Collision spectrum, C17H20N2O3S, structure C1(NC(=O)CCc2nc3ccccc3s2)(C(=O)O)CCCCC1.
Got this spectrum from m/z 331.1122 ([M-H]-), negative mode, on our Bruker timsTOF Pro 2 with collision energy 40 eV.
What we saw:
strong (>30%): 142.0873 [C7H12NO2-] 134.0075 [C7H4NS-]
medium (5-30%): 123.0148
weak (<5%): 124.0228 160.0228 [C9H6NS-]
